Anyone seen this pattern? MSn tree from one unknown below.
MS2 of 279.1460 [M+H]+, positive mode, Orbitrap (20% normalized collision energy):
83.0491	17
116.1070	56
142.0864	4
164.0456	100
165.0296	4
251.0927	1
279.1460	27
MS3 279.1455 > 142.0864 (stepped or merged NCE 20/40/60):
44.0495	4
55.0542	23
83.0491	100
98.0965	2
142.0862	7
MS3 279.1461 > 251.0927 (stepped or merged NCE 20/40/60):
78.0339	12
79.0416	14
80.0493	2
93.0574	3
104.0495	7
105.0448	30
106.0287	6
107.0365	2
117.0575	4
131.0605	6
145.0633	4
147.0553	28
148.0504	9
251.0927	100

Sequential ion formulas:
C13H19N4O3+ -(C6H7N3O)-> C7H12NO2+
Chemical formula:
C13H18N4O3
Canonical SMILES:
CN(CC1CCOC1)C(=O)Nc1cccc(C(N)=O)n1
